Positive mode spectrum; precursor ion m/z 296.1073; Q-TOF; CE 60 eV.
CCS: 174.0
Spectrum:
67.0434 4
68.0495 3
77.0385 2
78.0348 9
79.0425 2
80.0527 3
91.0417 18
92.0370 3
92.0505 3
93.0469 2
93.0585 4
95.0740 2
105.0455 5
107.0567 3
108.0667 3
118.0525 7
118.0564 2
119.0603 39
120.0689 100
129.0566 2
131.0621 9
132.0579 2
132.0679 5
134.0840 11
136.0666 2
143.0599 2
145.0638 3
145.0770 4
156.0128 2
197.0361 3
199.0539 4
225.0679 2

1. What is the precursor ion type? [M+H]+
2. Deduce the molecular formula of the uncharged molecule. C13H17N3O3S
3. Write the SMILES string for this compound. CS(=O)(=O)c1ccc(N2CCN(C3CC3)C(=O)C2)nc1
